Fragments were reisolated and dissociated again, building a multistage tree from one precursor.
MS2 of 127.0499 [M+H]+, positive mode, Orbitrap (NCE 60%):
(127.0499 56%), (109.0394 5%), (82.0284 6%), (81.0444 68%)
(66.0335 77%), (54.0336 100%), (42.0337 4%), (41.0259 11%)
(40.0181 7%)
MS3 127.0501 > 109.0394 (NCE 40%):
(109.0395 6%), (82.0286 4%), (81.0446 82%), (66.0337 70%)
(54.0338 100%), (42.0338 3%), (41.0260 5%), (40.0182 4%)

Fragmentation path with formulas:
C5H7N2O2+ -(H2O)-> C5H5N2O+
formula: C5H6N2O2
class: Azoles
name: 2-Methyl-1H-imidazole-4-carboxylic acid
smiles: OC(=O)c1cnc(C)[nH]1
